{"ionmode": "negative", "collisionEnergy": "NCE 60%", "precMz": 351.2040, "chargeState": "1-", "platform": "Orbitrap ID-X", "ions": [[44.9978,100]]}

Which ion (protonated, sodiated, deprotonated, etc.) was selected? [M+HCOO]-. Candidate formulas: C16H26N4O2 (+0.7 ppm), C9H26N10S (-1.5 ppm), C13H27FN4O3 (-3.0 ppm), C11H27ClN8 (+3.5 ppm), C14H31N2O3P (-4.7 ppm); 6 CHNOPSFCl formulas within 5 ppm. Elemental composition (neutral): C16H26N4O2. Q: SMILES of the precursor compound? CC1CCCC(C(=O)N2CCCC(O)(Cn3ccnn3)C2)C1.
